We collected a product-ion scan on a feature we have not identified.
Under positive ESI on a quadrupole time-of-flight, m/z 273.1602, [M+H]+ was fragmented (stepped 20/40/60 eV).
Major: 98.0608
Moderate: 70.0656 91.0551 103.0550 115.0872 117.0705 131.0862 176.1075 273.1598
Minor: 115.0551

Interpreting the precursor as [M+H]+ gives M = 273.1602 - 1.0073, i.e. 272.1529 Da.
Exam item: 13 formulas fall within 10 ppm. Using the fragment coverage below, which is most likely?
C9H20N8S -0.9 ppm, 20%
C7H22FN6O2P +1.2 ppm, 34%
C16H20N2O2 +1.6 ppm, 100%
C13H21FN2O3 -2.6 ppm, 73%
C9H17FN8O +7.3 ppm, 98%
The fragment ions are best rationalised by C16H20N2O2 (delta +1.6 ppm, RDBE 8).
Key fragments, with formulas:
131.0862 C10H11+, loss of C6H10N2O2
117.0705 C9H9+, loss of C7H12N2O2
115.0872 C5H11N2O+, loss of C11H10O
98.0608 C5H8NO+, loss of C11H13NO
91.0551 C7H7+, loss of C9H14N2O2
The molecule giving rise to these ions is CN1CC(NC(=O)C2(c3ccccc3)CCC2)CC1=O (C16H20N2O2).
Exact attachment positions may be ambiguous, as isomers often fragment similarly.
